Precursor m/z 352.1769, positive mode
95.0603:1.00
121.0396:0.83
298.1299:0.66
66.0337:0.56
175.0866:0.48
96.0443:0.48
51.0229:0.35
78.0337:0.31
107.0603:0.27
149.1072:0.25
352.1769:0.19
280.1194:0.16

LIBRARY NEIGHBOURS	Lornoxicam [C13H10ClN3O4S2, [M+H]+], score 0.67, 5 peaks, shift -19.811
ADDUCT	[M+H]+
CANDIDATE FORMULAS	C19H21N5O2 (+0.3 ppm), C15H26FNO7 (+0.8 ppm), C19H29NOS2 (+1.6 ppm), C8H24ClF2N9O2 (-3.8 ppm), C16H27F2NO3S (+4.7 ppm); 21 CHNOPSFCl formulas within 5 ppm
FORMULA	C19H21N5O2
SMILES	Cc1ccc(-c2[nH]nc(NC(=O)c3ccc(NCC4CC4)nc3)c2C)o1
INSTRUMENT	Orbitrap ID-X, MSn scans merged into one pseudo-MS2
COLLISION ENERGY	NCE 20/30/40/45/60 merged
